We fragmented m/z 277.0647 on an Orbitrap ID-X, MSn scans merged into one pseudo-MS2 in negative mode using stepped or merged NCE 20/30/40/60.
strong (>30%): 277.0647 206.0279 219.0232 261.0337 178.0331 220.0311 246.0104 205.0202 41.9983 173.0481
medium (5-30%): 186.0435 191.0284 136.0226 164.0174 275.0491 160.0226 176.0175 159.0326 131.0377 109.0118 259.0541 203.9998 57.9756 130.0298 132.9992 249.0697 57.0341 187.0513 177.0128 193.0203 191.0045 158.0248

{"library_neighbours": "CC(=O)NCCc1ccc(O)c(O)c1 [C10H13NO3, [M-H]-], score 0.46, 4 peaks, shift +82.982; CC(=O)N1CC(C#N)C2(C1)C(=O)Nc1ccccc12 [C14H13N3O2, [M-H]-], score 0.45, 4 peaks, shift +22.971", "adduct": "[M-H]-", "formula": "C13H14N2O3S", "precursor_ion": "C13H13N2O3S-", "fragments": "261.0337 C12H9N2O3S-, 219.0232 C10H7N2O2S-, 206.0279 C10H8NO2S-", "groups": "amide; lactam; alcohol; thioether; benzene ring", "smiles": "CC1(O)CN(C(=O)c2ccc3c(c2)NC(=O)CS3)C1"}
